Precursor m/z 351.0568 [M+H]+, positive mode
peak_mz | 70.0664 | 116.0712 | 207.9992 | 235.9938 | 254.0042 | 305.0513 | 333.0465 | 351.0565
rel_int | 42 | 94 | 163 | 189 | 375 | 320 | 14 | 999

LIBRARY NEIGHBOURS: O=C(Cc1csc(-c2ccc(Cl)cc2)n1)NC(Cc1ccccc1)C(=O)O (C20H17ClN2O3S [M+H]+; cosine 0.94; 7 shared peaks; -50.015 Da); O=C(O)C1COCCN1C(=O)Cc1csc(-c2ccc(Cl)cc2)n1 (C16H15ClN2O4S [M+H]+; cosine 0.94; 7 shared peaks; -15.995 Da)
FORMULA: C16H15ClN2O3S
FRAGMENTS: 305.0513 C15H14ClN2OS+, 235.9938 C11H7ClNOS+, 207.9992 C10H7ClNS+
NEUTRAL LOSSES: CH2O2 (formic acid (or H2O + CO)) to 305.0513
SMILES: O=C(O)C1CCCN1C(=O)Cc1csc(-c2ccccc2Cl)n1
INSTRUMENT: Bruker timsTOF Pro 2
COLLISION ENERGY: 20 eV
CCS: 177.5
